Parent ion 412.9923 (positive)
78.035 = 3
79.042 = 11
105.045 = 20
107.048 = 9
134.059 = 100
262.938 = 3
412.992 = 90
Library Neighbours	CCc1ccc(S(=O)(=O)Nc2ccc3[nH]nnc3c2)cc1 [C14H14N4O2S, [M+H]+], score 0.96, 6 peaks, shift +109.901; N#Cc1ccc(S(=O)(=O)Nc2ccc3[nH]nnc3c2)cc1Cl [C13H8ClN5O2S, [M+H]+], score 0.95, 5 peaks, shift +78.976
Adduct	[M+H]+
Formula	C14H13BrN4O4S
Fragments	107.048 C7H7O+
Smiles	COc1cc(Br)c(S(=O)(=O)Nc2ccc3[nH]nnc3c2)cc1OC
Name	N-(1H-1,2,3-benzotriazol-5-yl)-2-bromo-4,5-dimethoxybenzene-1-sulfonamide
Instrument	Bruker timsTOF Pro 2
Collision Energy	20/40/60 eV combined
Ccs	189.8
